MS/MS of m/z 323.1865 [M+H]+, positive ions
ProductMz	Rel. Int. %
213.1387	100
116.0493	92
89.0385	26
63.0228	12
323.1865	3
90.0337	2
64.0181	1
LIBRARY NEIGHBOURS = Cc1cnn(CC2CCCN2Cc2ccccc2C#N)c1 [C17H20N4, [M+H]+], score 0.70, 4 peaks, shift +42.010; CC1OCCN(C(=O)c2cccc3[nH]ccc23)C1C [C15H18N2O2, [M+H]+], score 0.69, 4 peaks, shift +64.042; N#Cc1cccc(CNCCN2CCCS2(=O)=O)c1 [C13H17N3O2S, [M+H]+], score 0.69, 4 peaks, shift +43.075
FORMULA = C19H22N4O
SMILES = Cc1ccc(OCC2CCN(Cc3ccc(C#N)cc3)CC2)nn1
INSTRUMENT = Orbitrap ID-X, MSn scans merged into one pseudo-MS2
COLLISION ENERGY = stepped or merged NCE 20/30/40/60
